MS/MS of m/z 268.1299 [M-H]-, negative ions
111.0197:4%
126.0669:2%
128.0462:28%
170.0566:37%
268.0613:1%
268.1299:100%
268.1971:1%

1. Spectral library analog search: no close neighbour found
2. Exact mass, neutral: 269.1376
3. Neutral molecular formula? C12H19N3O4
4. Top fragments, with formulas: 170.0566 C6H8N3O3-; 128.0462 C4H6N3O2-; 111.0197 C4H3N2O2-
5. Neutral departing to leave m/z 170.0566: C6H10O
6. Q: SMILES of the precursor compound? O=C(CC1(O)CCCCC1)NCCc1nc(=O)o[nH]1
7. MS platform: Orbitrap ID-X
8. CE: NCE 20
